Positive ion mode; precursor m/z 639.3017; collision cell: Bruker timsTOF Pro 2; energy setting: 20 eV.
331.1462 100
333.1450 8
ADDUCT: [2M+Na]+
NEUTRAL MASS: 308.1558
FORMULA: C16H24N2O2S
